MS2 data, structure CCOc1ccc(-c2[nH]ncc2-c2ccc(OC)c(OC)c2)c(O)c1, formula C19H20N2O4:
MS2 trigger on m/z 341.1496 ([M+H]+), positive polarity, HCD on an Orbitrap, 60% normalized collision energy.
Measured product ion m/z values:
peak 136.039 9
peak 148.039 11
peak 150.055 11
peak 164.071 12
peak 199.087 11
peak 227.082 15
peak 241.097 9
peak 243.113 11
peak 251.080 22
peak 252.090 9
peak 255.078 14
peak 268.086 11
peak 269.093 44
peak 279.077 14
peak 280.085 22
peak 283.109 9
peak 297.088 100
peak 297.124 17
peak 325.119 67
